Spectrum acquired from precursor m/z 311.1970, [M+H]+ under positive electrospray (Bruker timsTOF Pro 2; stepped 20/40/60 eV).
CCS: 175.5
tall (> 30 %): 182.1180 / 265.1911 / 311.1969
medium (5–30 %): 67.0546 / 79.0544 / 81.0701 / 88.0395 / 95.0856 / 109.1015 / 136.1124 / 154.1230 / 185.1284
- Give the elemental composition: C16H26N2O4
- Fragment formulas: 265.1911 C15H25N2O2+; 182.1180 C10H16NO2+; 154.1230 C9H16NO+; 136.1124 C9H14N+; 109.1015 C8H13+; 88.0395 C3H6NO2+; 81.0701 C6H9+; 79.0544 C6H7+
- NEUTRAL_LOSSES: CH2O2 (formic acid (or H2O + CO)) to 265.1911
- Structure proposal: CC1CN(C(=O)CN2C(C(=O)O)CC3CCCCC32)CCO1
